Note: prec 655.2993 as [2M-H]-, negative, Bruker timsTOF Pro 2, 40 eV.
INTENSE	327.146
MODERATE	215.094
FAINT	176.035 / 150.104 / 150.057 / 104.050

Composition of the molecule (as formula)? C17H20N4O3. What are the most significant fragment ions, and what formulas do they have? 327.146 C17H19N4O3-, 215.094 C11H11N4O-, 176.035 C9H6NO3-. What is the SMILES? c1cc(CNC(=O)Nc2cnn(C(C)C3CC3)c2)ccc1C(=O)O.
